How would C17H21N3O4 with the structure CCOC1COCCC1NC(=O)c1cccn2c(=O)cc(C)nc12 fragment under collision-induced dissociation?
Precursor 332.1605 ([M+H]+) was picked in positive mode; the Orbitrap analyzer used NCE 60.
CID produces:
strong (>30%): 55.0543 83.0491 131.0604 187.0504
medium (5-30%): 90.0338 144.0558 163.0504 205.0610
